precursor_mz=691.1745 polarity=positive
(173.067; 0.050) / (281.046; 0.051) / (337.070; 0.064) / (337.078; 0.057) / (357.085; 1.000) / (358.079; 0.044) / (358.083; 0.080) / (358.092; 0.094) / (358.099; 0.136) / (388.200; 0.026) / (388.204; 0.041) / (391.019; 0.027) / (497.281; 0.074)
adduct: [2M+Na]+
formula: C17H13F3N2O2
instrument: Bruker timsTOF Pro 2
collision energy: 60 eV
ccs: 252.5
